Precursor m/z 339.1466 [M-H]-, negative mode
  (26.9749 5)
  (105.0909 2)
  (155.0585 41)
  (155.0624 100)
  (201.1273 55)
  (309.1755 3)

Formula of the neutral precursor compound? C18H20N4O3. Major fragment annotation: 155.0624 C10H7N2-. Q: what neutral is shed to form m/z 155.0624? C8H12N2O3. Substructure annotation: amide, benzene ring, morpholine, pyrimidine. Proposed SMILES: c1(-c2ccccc2)ncc(C(=O)NCCC(=O)N2CCOCC2)cn1. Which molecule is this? N-[3-(morpholin-4-yl)-3-oxopropyl]-2-phenylpyrimidine-5-carboxamide. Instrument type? Bruker timsTOF Pro 2. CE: 40 eV. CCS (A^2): 199.1.
